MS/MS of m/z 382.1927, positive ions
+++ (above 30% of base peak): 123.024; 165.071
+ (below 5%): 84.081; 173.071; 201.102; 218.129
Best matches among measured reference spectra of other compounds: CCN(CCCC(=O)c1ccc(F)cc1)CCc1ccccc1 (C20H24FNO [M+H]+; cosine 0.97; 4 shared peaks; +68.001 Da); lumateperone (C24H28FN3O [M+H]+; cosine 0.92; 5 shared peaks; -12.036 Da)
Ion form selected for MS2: [M+H]+
Formulas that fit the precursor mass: C22H24FN3O2 (+0.4 ppm), C15H29F5NO2P (-0.5 ppm), C17H24F5N3O (+3.9 ppm); 34 CHNOPSFCl formulas within 5 ppm
Assigned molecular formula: C22H24FN3O2
Double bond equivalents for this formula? 12
State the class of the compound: Organic oxygen compounds > Organooxygen compounds > Carbonyl compounds
Can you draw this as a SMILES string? O=C(CCCN1CCC(n2c(=O)[nH]c3ccccc32)CC1)c1ccc(F)cc1
Library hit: Benperidol
MS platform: Orbitrap ID-X
Collision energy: NCE 45
